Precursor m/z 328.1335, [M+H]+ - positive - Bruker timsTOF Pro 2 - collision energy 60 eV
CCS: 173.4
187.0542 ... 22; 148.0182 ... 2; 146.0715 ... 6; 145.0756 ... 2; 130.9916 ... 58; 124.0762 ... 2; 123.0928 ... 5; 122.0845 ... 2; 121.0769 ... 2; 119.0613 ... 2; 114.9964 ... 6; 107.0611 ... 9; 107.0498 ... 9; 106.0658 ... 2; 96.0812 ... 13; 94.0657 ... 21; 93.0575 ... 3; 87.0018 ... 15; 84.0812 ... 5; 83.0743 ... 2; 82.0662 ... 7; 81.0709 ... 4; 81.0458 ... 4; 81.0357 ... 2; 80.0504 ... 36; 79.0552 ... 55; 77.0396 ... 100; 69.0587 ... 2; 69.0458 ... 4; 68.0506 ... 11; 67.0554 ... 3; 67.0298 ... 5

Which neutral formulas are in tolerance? C9H16F3N7O3 (-1.4 ppm), C14H21N3O4S (+2.9 ppm), C9H19ClF5N5 (+4.0 ppm), C13H24Cl2FN3O (-5.6 ppm); 50 CHNOPSFCl formulas within 10 ppm
From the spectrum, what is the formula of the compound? C14H21N3O4S
Best-matching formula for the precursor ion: C14H22N3O4S+
Fragmentation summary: 187.0542 C7H11N2O2S+, 130.9916 C3H3N2O2S+, 96.0812 C6H10N+, 94.0657 C6H8N+, 87.0018 C2H3N2S+, 80.0504 C5H6N+, 79.0552 C6H7+, 77.0396 C6H5+
Assigned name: 7-{[1-(2-methylpropyl)-1H-imidazol-4-yl]sulfonyl}-7-azabicyclo[2.2.1]heptane-2-carboxylic acid
Structure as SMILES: CC(C)Cn1cnc(S(=O)(=O)N2C3CCC2C(C(=O)O)C3)c1
